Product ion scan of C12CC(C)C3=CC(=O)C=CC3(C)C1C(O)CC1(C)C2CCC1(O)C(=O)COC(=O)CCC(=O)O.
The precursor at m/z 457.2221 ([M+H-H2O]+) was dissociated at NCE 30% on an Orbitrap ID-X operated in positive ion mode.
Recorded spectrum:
Strong | 101.0229, 121.0644, 135.0802, 161.0958, 185.0955, 211.1116, 251.1423, 253.1589
